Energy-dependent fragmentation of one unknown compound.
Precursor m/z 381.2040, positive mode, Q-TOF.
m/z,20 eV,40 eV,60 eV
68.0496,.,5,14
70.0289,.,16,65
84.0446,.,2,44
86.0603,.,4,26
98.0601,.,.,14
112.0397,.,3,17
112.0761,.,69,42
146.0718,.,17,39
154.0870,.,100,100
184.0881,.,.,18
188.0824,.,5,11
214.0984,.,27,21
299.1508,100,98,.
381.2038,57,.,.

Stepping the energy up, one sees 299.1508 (C16H19N4O2+) lose its lead to 154.0870 (C8H12NO2+).
How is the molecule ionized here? [M+H]+. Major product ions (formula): 299.1508 C16H19N4O2+; 214.0984 C12H12N3O+; 188.0824 C10H10N3O+; 184.0881 C11H10N3+; 154.0870 C8H12NO2+; 146.0718 C8H8N3+; 112.0761 C6H10NO+; 112.0397 C5H6NO2+. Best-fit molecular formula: C20H24N6O2. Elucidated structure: Cc1nccn1CCCC(=O)N1CCOCC1c1ncnn1-c1ccccc1.
